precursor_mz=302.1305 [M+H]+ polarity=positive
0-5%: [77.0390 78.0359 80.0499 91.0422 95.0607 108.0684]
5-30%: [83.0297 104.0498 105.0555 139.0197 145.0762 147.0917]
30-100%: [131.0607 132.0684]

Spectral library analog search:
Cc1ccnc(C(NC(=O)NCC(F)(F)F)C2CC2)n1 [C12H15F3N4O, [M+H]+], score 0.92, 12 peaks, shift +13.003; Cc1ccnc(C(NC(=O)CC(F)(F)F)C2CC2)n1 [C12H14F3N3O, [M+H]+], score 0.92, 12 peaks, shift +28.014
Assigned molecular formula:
C16H16FN3O2
Key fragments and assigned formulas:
145.0762 C9H9N2+; 132.0684 C8H8N2+; 131.0607 C8H7N2+
Loss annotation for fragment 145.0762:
C7H8FNO2
Functional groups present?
amide, phenol, benzene ring, pyrimidine, aryl fluoride
Output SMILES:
Cc1ccnc(C(NC(=O)c2c(O)cccc2F)C2CC2)n1
Which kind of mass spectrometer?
Bruker timsTOF Pro 2
Energy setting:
60 eV
CCS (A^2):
170.0
